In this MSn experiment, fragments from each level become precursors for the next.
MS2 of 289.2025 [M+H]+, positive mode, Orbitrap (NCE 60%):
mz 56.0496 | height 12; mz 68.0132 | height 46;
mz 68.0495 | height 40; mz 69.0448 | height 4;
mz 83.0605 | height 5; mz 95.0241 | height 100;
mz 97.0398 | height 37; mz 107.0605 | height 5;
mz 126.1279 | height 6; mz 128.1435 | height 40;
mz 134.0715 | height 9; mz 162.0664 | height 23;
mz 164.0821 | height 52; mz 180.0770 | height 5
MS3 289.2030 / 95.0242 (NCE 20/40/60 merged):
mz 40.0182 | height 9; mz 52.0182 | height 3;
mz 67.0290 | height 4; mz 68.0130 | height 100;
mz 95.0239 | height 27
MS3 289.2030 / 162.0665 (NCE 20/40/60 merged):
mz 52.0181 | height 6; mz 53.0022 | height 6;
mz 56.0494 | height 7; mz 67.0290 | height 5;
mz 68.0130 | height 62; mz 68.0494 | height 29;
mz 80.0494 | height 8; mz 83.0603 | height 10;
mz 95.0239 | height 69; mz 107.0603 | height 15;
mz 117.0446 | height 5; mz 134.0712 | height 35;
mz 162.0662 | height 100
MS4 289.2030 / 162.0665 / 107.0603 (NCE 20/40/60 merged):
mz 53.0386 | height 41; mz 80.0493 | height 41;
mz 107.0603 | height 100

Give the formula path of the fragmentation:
C16H25N4O+, minus C8H17N gives C8H8N3O+, minus C2HNO gives C6H7N2+
Formula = C16H24N4O
Smiles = CCC1(C)CCN(C(=O)c2cnc(C3CC3)nc2N)CC1
